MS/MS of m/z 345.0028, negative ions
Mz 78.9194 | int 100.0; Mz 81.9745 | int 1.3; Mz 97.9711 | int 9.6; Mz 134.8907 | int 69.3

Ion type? [M-H]-
So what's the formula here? C11H15BrN4O2S
Product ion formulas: 78.9194 Br-
Which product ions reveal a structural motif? 78.9194 = bromide
Translate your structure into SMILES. O(C)c1nsc(CNc2nnc(CCCC)o2)c1Br
MS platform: Bruker timsTOF Pro 2
Collision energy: 60 eV
CCS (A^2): 177.5
